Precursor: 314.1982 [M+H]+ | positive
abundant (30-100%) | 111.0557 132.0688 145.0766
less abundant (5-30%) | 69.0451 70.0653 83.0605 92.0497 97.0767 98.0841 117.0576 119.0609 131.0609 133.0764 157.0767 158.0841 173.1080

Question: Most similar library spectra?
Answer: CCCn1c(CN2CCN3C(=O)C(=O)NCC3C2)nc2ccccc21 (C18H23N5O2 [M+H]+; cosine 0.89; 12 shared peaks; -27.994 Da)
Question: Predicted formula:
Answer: C17H23N5O
Question: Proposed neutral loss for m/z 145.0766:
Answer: C8H15N3O
Question: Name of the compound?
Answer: 7-[(1-propyl-1H-1,3-benzodiazol-2-yl)methyl]-octahydroimidazo[1,5-a]pyrazin-3-one
Question: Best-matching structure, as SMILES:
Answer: CCCn1c(CN2CCN3C(=O)NCC3C2)nc2ccccc21
Question: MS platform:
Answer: Bruker timsTOF Pro 2
Question: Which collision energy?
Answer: 60 eV
Question: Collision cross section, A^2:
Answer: 172.1
